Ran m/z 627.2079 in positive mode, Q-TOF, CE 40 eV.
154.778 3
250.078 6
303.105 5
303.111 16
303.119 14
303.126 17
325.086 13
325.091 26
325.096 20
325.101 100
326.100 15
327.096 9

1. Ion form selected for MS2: [2M+Na]+
2. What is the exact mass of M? 302.1089
3. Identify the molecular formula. C16H18N2O2S
4. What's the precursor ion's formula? C32H36N4NaO4S2+
